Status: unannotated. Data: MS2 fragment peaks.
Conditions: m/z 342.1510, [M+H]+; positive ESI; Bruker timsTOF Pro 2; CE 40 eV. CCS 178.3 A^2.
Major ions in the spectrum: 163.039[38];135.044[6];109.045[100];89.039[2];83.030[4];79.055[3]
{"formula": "C20H20FNO3", "smiles": "O=C(O)Cc1cccc(C(=O)N(Cc2ccccc2F)C2CCC2)c1"}
